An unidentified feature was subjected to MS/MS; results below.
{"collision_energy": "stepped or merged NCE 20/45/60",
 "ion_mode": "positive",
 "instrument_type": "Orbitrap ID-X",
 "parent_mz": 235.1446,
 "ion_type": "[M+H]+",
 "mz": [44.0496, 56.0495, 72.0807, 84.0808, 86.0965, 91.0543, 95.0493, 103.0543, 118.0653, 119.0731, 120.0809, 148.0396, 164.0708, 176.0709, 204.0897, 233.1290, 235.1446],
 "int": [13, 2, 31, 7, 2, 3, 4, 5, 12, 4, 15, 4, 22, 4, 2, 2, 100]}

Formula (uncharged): C13H18N2O2
Structure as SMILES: CCN1CCN(c2ccc(C(=O)O)cc2)CC1
Which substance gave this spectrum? 4-(4-ETHYLPIPERAZIN-1-YL)BENZOIC ACID
